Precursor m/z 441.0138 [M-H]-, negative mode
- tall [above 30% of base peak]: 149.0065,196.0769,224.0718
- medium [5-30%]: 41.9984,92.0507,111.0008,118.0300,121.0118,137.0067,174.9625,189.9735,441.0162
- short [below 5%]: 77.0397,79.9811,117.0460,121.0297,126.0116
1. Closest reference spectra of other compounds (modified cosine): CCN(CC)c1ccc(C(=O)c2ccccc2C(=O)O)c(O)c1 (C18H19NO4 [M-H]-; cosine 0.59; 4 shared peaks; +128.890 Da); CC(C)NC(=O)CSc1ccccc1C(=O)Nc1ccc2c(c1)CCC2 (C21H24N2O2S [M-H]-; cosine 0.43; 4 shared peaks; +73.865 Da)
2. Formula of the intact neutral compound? C21H15ClN2O3S2
3. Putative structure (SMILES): O=C1C(c2ccccc2)SC(=NS(=O)(=O)c2ccc(Cl)cc2)N1c1ccccc1
4. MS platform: Orbitrap ID-X, MSn scans merged into one pseudo-MS2
5. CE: stepped or merged NCE 20/30/40/60
